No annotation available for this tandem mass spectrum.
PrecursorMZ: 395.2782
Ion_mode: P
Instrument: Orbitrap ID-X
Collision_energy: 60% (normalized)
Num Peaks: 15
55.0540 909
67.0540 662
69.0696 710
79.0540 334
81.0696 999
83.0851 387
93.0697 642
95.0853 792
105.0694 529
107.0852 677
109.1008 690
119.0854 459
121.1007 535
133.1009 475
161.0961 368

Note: [M+H-H2O]+ assumed; M = 395.2782 + 17.0033 = 412.2815 Da.
The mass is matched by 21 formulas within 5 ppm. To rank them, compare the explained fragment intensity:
C24H41FO2S +0.9 ppm, 100%
C23H40O6 -2.4 ppm, 100%
C19H36N6O4 +4.1 ppm, 100%
C27H40OS +3.6 ppm, 96%
C24H44OS2 -4.5 ppm, 96%
Tie-break: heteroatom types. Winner C23H40O6 (-2.4 ppm, RDBE 4); runner-up C19H36N6O4 needs more element kinds.
Main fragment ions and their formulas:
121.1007 C9H13+, loss of C14H26O5
109.1008 C8H13+, loss of C15H26O5
107.0852 C8H11+, loss of C15H28O5
95.0853 C7H11+, loss of C16H28O5
93.0697 C7H9+, loss of C16H30O5
81.0696 C6H9+, loss of C17H30O5
69.0696 C5H9+, loss of C18H30O5; prenyl cation
67.0540 C5H7+, loss of C18H32O5
55.0540 C4H7+, loss of C19H32O5
Interpreted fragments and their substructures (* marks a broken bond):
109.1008 *CC(C)CC(C)C(*)C
95.0853 *C(C)CC(C)C(*)C
81.0696 *CC(C)C=C(*)C
67.0540 *C(C)=CC(*)C
What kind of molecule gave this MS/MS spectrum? Lipids and lipid-like molecules > Prenol lipids > Diterpenoids
Correct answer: CC(=CC(C)CC(CO)CC(C)CC(C)C(C)O)C=C(CC(C)C(=O)O)C(=O)O with formula C23H40O6
